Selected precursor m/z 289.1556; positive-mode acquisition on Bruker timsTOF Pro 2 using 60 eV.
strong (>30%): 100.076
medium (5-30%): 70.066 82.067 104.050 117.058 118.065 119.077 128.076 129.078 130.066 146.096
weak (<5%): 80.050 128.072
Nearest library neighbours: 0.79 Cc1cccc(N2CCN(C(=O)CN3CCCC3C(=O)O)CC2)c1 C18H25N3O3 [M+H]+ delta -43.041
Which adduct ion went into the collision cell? [M+H]+
Formulas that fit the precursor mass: C9H20N8OS (+0.9 ppm), C16H20N2O3 (+3.2 ppm), C10H22F2N2O5 (-4.7 ppm), C16H20F4 (-6.2 ppm); 21 CHNOPSFCl formulas within 10 ppm
Chemical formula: C16H20N2O3
Can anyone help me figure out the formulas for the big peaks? 100.076 C5H10NO+, 82.067 C5H8N+, 70.066 C4H8N+
What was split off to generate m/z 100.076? C11H11NO2
State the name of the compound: 1-[2-(2-methyl-2,3-dihydro-1H-indol-1-yl)-2-oxoethyl]pyrrolidine-2-carboxylic acid
Structure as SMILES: CC1Cc2ccccc2N1C(=O)CN1CCCC1C(=O)O
